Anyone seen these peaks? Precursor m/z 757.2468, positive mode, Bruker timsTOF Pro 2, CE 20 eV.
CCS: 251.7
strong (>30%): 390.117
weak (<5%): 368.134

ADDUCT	[2M+Na]+
FORMULA	C18H17N5O4
PRECURSOR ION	C36H34N10NaO8+
FRAGMENTS	390.117 C18H17N5NaO4+
